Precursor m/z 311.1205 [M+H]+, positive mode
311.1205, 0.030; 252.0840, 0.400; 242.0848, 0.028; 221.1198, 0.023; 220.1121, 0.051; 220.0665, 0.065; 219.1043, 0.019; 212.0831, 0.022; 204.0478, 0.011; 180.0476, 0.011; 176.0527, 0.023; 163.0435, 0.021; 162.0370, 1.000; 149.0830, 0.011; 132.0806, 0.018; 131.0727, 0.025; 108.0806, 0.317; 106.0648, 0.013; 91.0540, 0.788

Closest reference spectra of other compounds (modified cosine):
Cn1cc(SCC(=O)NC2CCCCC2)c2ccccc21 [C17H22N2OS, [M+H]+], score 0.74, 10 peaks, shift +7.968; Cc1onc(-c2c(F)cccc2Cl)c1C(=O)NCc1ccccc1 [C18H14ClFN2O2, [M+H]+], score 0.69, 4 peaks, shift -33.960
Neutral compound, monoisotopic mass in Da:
310.1140
Possible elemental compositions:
C12H21Cl2FN4 (+1.6 ppm), C9H18N4O8 (+2.5 ppm), C18H18N2OS (-2.5 ppm), C11H20F5O2P (+3.6 ppm); 25 CHNOPSFCl formulas within 5 ppm
Which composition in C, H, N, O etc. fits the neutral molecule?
C18H18N2OS
Molecular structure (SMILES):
Cn1cc(SCC(=O)NCc2ccccc2)c2ccccc21
MS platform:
Orbitrap ID-X
CE:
30% (normalized)
